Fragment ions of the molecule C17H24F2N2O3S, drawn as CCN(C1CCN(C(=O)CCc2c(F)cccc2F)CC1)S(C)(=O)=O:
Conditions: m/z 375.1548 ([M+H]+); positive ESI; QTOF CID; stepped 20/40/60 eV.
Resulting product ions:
84.0809 100
101.0389 8
121.0452 11
127.0359 8
141.0516 36
207.1174 10
252.1202 51
375.1554 59
